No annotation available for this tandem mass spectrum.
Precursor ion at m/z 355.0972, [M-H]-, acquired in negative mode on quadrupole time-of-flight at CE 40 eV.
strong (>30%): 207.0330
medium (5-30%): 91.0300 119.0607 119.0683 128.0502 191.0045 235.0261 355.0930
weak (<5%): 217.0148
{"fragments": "235.0261 C12H3N4O2-; 207.0330 C10H8ClN2O-; 128.0502 C9H6N-; 119.0607 C7H7N2-; 91.0300 C5H3N2-", "formula": "C18H17ClN4O2", "groups": "amide; lactam; benzene ring; pyrimidine; aryl chloride", "smiles": "O=C(Nc1cc(N2CCCC2=O)ccc1Cl)c1ccnc(C2CC2)n1"}
